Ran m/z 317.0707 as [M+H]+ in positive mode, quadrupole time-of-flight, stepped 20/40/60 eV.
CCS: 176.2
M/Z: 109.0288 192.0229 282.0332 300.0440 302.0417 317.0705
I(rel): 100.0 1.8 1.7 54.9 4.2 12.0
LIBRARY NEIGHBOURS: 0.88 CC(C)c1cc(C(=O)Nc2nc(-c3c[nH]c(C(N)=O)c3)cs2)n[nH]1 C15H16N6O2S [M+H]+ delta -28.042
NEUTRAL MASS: 316.0630
FORMULA: C14H12N4O3S
SMILES: Cc1occc1C(=O)Nc1nc(-c2c[nH]c(C(N)=O)c2)cs1
